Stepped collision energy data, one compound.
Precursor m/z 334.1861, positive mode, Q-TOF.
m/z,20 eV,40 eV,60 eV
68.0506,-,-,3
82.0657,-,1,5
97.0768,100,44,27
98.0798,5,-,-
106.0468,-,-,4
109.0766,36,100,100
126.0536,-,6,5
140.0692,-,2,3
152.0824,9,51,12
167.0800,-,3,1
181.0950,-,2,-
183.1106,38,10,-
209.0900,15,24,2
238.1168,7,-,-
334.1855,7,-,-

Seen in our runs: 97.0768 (C5H9N2+) tops the low-energy scan, 109.0766 (C6H9N2+) tops the high-energy scan.
adduct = [M+H]+
fragments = 209.0900 C8H12F3N2O+; 183.1106 C7H14F3N2+; 152.0824 C7H10N3O+; 109.0766 C6H9N2+; 97.0768 C5H9N2+
formula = C14H22F3N5O
smiles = N1(CC(F)(F)F)CCN(C(=O)NCc2c(C)n[nH]c2C)CC1C
